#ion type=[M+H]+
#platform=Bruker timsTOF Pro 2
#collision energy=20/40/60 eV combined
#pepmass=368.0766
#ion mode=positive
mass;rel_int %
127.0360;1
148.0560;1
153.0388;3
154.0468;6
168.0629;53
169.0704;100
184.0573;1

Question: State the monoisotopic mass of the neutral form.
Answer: 367.0690
Question: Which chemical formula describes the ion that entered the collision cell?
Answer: C17H16F2NO4S+
Question: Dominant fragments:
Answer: 168.0629 C9H8F2N+; 154.0468 C8H6F2N+
Question: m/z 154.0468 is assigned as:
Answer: C8H6F2N+
Question: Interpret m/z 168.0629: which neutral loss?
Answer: C8H8O4S
Question: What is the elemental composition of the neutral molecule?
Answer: C17H15F2NO4S
Question: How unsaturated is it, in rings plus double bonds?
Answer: 10
Question: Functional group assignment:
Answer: carboxylic acid, aniline nitrogen, sulfonamide, benzene ring, aryl fluoride
Question: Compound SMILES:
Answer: Cc1ccc(S(=O)(=O)N2CCCc3c(F)cc(F)cc32)cc1C(=O)O
